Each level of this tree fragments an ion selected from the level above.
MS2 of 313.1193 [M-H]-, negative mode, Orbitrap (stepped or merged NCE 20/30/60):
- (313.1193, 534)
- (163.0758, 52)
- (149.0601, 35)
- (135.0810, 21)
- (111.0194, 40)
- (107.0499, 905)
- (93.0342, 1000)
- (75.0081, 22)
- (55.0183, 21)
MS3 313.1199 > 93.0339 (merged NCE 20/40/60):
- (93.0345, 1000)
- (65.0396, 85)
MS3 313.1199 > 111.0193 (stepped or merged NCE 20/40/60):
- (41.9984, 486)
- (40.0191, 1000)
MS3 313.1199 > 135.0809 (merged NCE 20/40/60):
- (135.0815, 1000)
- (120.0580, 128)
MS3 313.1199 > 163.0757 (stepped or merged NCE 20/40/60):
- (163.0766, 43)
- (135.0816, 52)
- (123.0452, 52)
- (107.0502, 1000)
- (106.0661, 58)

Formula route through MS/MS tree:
C17H17N2O4- -(C11H12N2O3)-> C6H5O-
C17H17N2O4- -(C13H14O2)-> C4H3N2O2-
FORMULA: C17H18N2O4
SMILES: Cc1ccc(OCC(=O)NNC(=O)COc2ccccc2)cc1
